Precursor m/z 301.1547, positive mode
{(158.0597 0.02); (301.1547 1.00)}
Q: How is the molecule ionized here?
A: [M+H]+
Q: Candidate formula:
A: C17H20N2O3
Q: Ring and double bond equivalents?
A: 9
Q: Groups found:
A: amide, alcohol, methoxy, benzene ring, pyridine, piperidine
Q: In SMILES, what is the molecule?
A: COCC1(O)CCN(C(=O)c2cccc3cnccc23)CC1
Q: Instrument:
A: Orbitrap ID-X
Q: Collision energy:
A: NCE 20
